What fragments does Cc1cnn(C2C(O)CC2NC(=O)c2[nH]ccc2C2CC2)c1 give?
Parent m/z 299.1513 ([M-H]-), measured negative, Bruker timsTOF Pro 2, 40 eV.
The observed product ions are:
# INTENSE (over 30%)
106.066	175.088
# MODERATE (5 to 30%)
81.046	149.072	131.061	121.076	148.088
# FAINT (up to 5%)
94.066
